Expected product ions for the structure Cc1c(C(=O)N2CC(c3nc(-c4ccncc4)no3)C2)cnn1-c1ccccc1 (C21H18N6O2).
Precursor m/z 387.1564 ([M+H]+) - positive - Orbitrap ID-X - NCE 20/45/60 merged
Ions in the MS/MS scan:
strong (>30%): 121.039 [C6H5N2O+] 174.066 [C9H8N3O+] 387.156 [C21H19N6O2+]
medium (5-30%): 185.071 [C11H9N2O+]
weak (<5%): 120.055 [C6H6N3+] 135.044
